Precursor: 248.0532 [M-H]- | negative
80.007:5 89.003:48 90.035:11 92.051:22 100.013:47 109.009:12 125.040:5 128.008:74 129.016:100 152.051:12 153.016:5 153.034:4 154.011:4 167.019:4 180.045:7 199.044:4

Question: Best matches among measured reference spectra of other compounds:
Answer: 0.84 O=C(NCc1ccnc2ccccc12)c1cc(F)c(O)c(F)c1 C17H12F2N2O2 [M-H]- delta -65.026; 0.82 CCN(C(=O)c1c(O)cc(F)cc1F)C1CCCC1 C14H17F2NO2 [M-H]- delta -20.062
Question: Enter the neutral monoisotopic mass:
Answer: 249.0601
Question: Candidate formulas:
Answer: C13H9F2NO2 (+1.4 ppm), C8H12F5NS (-2.3 ppm), C7H15Cl2F2N3 (-2.5 ppm), C6H6F3N7O (+7.6 ppm), C8H12FN3O3S (+8.6 ppm); 22 CHNOPSFCl formulas within 10 ppm
Question: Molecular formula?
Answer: C13H9F2NO2
Question: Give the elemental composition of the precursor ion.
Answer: C13H8F2NO2-
Question: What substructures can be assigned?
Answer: amide, phenol, benzene ring, aryl fluoride, alkyne
Question: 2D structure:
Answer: C#CCN(CC#C)C(=O)c1c(O)cc(F)cc1F
Question: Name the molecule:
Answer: 2,4-difluoro-6-hydroxy-N,N-bis(prop-2-yn-1-yl)benzamide
Question: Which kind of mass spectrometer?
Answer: Bruker timsTOF Pro 2
Question: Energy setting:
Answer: 40 eV
Question: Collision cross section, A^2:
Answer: 151.8
